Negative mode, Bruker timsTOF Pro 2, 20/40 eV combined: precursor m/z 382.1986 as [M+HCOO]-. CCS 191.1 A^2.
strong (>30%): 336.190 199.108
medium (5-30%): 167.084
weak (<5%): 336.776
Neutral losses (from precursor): CH2O2 (formic acid from the adduct) to 336.190
Neutral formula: C17H27N3O4
Can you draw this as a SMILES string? CCc1noc(CC)c1CNC(=O)CN1CCCCC(OC)C1=O
